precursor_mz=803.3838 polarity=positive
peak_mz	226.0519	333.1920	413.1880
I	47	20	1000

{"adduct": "[2M+Na]+", "formula": "C21H30N2O3S", "fragments": "226.0519 C8H13NNaO3S+", "rdbe": "8", "groups": "sulfone; urea; benzene ring", "smiles": "CCc1ccc(C2=CCN(C(=O)NC3CCC(S(C)(=O)=O)CC3)CC2)cc1", "name": "4-(4-ethylphenyl)-N-(4-methanesulfonylcyclohexyl)-1,2,3,6-tetrahydropyridine-1-carboxamide", "instrument": "Bruker timsTOF Pro 2", "collision_energy": "stepped 20/40/60 eV", "ccs": "286.4"}
